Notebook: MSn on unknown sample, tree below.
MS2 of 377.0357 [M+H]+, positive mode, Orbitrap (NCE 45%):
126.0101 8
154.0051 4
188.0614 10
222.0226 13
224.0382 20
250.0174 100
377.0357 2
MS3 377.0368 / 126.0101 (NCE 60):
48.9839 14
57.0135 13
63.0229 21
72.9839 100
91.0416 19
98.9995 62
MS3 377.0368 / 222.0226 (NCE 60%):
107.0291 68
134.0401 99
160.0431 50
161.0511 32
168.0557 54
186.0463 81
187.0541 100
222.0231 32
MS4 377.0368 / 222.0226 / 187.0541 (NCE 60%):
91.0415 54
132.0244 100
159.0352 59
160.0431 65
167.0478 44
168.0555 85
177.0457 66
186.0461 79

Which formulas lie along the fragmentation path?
C17H12Cl2FN4O+, minus C7H6ClNO gives C10H6ClFN3+, minus Cl gives C10H6FN3+
- Top-ranked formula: C17H11Cl2FN4O
- Compound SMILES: O=C(Nc1ccccc1Cl)c1ccc(Nc2nc(Cl)ncc2F)cc1
